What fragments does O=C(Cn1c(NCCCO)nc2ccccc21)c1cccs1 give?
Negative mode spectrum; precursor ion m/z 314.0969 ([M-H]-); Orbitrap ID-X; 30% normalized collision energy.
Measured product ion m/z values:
high [above 30% of base peak]: m/z 230.092
mid [5-30%]: m/z 82.995,146.072,172.051,174.066
low [below 5%]: m/z 156.056,314.095
